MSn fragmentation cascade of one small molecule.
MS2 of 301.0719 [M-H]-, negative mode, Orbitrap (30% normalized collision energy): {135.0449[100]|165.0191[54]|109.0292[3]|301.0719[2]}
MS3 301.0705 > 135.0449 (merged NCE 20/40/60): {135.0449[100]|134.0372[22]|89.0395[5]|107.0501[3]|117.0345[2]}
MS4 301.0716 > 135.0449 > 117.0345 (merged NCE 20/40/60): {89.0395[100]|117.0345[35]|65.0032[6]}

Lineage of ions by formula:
C16H13O6- -(C8H6O4)-> C8H7O2- -(H2O)-> C8H5O-
Q: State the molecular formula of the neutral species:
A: C16H14O6
Q: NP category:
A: Shikimates and Phenylpropanoids > Flavonoids
Q: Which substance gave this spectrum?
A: Blumeatin
Q: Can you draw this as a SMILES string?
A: c1c(OC)cc(O)c2c1OC(c1cc(O)cc(O)c1)CC2=O
